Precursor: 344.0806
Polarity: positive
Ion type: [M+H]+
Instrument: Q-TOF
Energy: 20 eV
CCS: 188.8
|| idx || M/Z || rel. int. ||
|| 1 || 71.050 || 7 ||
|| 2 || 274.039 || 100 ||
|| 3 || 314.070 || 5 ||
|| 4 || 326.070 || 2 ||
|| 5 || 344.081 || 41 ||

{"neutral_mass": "343.0724", "formula": "C17H14ClN3O3", "groups": "amide; nitrile; benzene ring; pyridine; aryl chloride", "smiles": "N#Cc1ccc(NC(=O)c2ccnc(OC3CCOC3)c2)cc1Cl"}
